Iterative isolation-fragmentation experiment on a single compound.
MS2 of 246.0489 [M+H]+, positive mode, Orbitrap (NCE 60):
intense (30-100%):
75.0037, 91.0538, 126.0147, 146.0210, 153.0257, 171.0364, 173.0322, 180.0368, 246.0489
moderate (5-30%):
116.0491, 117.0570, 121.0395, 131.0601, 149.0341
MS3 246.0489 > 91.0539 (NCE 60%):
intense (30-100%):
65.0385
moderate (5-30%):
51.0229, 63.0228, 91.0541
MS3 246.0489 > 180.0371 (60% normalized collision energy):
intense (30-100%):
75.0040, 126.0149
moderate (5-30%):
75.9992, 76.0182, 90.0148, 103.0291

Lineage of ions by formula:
C9H7F3N3O2+ -(CH3FO2)-> C8H4F2N3+
formula	C9H6F3N3O2
smiles	Cc1cc(C(F)(F)F)n2nc(C(=O)O)cc2n1
